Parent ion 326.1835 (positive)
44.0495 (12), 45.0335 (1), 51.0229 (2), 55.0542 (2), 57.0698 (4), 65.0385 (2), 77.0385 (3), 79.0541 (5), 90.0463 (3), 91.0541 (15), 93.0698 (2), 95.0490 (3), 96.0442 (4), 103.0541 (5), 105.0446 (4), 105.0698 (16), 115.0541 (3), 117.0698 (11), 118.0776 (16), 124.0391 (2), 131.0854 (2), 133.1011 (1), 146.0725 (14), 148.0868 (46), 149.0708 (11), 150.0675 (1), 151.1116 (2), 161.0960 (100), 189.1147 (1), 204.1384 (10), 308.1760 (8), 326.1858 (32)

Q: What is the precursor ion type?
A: [M+Na]+
Q: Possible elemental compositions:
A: C17H25N3O2 (-1.3 ppm), C12H25F4N3O (+3.0 ppm), C10H25N9S (-3.6 ppm), C10H22FN9O (+3.8 ppm); 5 CHNOPSFCl formulas within 5 ppm
Q: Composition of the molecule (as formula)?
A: C17H25N3O2
Q: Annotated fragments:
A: 149.0708 C8H9N2O+, 148.0868 C8H10N3+, 118.0776 C9H10+, 117.0698 C9H9+, 105.0698 C8H9+, 103.0541 C8H7+, 91.0541 C7H7+, 44.0495 C2H6N+
Q: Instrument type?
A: Orbitrap ID-X, MSn scans merged into one pseudo-MS2
Q: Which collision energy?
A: NCE 20/30/40/60 merged
